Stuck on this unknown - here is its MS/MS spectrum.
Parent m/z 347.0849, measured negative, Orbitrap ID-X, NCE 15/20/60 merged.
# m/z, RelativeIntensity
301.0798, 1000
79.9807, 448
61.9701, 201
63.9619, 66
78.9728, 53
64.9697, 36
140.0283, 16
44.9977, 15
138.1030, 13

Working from [M+HCOO]-: M = 347.0849 - 44.9982 = 302.0867 Da.
Mass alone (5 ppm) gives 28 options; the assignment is C11H18N4O2S2, error -1.4 ppm, RDBE 5.
Fragment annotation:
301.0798 C11H17N4O2S2-, loss of formic acid from the adduct (CH2O2)
79.9807 H2NO2S-, loss of C12H17N3O2S
78.9728 HNO2S-, loss of C12H18N3O2S
64.9697 HO2S-, loss of C12H18N4O2S
63.9619 O2S-, loss of C12H19N4O2S
61.9701 NOS-, loss of C12H19N3O3S
Conclusion: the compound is NS(=O)(=O)CC1CCCN(c2nc(C3CC3)ns2)C1, formula C11H18N4O2S2.
